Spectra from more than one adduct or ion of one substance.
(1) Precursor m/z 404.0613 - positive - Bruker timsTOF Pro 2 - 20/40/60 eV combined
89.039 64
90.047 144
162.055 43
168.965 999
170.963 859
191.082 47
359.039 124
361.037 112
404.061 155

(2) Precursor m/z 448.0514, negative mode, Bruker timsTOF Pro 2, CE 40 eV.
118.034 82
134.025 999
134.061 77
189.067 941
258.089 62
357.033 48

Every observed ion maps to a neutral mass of 403.0540 from 404.0613 as [M+H]+; 403.0532 from 448.0514 as [M+HCOO]-.
formula: C18H18BrN3O3
fragments: from the [M+HCOO]- precursor, 189.067 C10H9N2O2-, 134.061 C8H8NO-, 134.025 C7H4NO2-
smiles: NC(=O)CN(CCn1c(=O)oc2ccccc21)Cc1ccc(Br)cc1
